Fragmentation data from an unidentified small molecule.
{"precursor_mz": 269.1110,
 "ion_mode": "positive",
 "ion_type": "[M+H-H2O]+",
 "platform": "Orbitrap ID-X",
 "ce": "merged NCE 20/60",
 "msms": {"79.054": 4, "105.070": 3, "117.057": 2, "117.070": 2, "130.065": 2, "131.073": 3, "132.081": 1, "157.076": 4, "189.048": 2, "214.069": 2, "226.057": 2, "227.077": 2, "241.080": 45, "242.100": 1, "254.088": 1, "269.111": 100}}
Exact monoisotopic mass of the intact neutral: 286.1140. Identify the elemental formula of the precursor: C16H17N2S+. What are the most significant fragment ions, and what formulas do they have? 241.080 C14H13N2S+; 79.054 C6H7+. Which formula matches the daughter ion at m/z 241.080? C14H13N2S+. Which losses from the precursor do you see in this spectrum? C2H4 (ethylene) to 241.080. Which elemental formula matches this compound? C16H18N2OS. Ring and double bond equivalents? 9. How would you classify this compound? Organooxygen compounds / Carbonyl compounds. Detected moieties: ketone; benzene ring; thiazole. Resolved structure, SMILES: Cc1ccc(C(=O)Cn2c3c(sc2=N)CCCC3)cc1. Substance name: pifithrin.
